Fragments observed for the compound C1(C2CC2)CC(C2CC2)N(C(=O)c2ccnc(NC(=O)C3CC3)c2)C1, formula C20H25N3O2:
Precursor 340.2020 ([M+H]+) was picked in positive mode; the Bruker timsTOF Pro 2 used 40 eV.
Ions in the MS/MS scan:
strong (>30%): 189.0668 272.1771
medium (5-30%): 121.0405 138.0670 150.0672 161.0718 204.1141 244.1815
weak (<5%): 69.0337 94.0530 95.0609 106.0293 133.0767 150.1282 178.1244 218.0937 255.1497 312.2081 322.1928 340.2021
